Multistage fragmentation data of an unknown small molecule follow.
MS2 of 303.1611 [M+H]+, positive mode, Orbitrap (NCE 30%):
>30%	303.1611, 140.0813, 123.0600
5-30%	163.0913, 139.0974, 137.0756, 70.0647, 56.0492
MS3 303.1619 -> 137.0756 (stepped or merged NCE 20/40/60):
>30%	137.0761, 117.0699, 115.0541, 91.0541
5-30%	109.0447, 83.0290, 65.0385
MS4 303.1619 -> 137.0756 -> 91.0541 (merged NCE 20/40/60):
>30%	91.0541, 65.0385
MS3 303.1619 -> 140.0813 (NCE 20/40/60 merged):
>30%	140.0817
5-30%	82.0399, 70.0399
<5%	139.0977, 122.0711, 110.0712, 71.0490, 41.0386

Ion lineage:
C16H20FN4O+ -(C7H10N4O)-> C9H10F+ -(C2H3F)-> C7H7+
1. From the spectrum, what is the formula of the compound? C16H19FN4O
2. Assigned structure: Cc1cc(CCC(=O)N2CC(Cn3ccnn3)C2)ccc1F
